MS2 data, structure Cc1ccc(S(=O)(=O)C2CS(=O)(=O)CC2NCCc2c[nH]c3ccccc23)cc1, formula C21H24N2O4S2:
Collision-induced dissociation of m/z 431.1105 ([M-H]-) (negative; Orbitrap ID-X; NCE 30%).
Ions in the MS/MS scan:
[63.962, 0.09],[64.970, 0.10],[78.985, 0.04],[155.016, 1.00],[159.092, 0.04],[181.031, 0.10],[185.107, 0.88]
